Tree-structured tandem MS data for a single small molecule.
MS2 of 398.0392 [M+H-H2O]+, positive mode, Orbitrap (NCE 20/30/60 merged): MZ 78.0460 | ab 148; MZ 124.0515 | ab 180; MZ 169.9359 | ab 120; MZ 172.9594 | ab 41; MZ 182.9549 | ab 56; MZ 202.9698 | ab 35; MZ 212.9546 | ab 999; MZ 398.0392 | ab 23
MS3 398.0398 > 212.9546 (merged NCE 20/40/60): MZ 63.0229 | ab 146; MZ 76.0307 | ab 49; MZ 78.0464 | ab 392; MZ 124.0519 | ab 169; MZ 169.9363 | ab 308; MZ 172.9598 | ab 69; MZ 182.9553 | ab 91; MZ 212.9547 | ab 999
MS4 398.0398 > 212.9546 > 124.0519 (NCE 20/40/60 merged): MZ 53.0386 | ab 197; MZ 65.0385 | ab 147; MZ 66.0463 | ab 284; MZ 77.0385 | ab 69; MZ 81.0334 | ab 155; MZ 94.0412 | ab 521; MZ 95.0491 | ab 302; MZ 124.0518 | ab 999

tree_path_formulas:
C20H17BrNO3+ -(C12H11NO)-> C8H6BrO2+
FORMULA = C20H18BrNO4
SMILES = COc1ccc(Br)c(C(=O)NCC(O)c2ccc(-c3ccco3)cc2)c1
NAME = 2-bromo-N-{2-[4-(furan-2-yl)phenyl]-2-hydroxyethyl}-5-methoxybenzamide
